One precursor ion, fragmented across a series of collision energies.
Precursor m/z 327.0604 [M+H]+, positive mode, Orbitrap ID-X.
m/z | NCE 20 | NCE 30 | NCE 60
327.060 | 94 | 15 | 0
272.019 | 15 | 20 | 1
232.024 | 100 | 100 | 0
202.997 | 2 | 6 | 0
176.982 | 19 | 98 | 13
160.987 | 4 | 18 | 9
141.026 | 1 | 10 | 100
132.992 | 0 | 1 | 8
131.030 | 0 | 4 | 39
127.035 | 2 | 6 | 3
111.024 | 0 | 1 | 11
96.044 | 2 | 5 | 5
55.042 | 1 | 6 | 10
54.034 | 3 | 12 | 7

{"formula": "C14H12F2N2O3S", "smiles": "O=S(=O)(c1cc(F)cc(F)c1)N1CC(Oc2ccncc2)C1"}
